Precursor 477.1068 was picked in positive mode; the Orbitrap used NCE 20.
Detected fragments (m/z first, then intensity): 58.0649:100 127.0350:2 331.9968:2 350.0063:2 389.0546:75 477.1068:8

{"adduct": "[M+H]+", "formula": "C18H22F2N4O5S2", "fragments": "389.0546 C14H15F2N4O3S2+; 58.0649 C3H8N+", "rdbe": "9", "groups": "alcohol; sulfonamide; thioether; benzene ring; pyrimidine; aryl fluoride", "smiles": "CC(Oc1cc(NS(=O)(=O)N2CCC2)nc(SCc2cccc(F)c2F)n1)C(O)CO"}
